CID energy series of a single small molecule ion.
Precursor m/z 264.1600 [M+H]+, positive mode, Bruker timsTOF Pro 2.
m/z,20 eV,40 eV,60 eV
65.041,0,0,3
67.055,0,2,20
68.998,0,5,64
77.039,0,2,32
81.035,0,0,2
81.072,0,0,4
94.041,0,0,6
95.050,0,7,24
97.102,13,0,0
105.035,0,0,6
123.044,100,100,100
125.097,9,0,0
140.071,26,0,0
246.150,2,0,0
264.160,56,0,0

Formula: C15H21NO3
Smiles: O=C(CC1CCCCC1)NCc1cc(O)cc(O)c1
